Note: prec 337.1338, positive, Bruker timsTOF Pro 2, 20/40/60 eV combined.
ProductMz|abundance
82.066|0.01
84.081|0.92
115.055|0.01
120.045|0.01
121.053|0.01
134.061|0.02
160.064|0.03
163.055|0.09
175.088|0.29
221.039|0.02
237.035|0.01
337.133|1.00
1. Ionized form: [M+H]+
2. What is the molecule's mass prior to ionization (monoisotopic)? 336.1256
3. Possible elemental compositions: C16H26Cl2O3 (+1.9 ppm), C15H20N4O3S (+2.7 ppm), C15H23ClF2N2S (+7.9 ppm); 65 CHNOPSFCl formulas within 10 ppm
4. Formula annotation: C15H20N4O3S
5. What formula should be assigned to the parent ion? C15H21N4O3S+
6. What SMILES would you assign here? COc1ccccc1-n1cc(S(=O)(=O)NC2CCCNC2)cn1
